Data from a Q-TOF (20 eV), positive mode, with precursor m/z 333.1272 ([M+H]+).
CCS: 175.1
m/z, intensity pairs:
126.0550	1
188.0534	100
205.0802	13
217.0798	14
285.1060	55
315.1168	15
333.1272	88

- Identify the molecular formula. C17H20N2O3S
- Functional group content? amide, alcohol, benzene ring, thiazole
- Canonical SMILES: Cc1nc(-c2cccc(CNC(=O)C3(O)CCOCC3)c2)cs1
